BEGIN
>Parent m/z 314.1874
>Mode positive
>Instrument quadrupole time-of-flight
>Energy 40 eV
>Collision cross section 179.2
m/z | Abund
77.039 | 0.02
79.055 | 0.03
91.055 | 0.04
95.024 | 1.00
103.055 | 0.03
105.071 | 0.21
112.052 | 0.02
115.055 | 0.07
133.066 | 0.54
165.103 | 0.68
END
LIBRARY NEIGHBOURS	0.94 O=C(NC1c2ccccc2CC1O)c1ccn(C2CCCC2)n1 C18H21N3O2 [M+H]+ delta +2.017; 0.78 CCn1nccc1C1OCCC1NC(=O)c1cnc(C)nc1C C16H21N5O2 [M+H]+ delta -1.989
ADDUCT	[M+H]+
FORMULA	C18H23N3O2
FRAGMENTS	165.103 C9H13N2O+, 133.066 C9H9O+, 115.055 C9H7+, 105.071 C8H9+, 103.055 C8H7+, 95.024 C4H3N2O+, 91.055 C7H7+, 79.055 C6H7+
SMILES	CCC(CC)n1ccc(C(=O)NC2c3ccccc3CC2O)n1
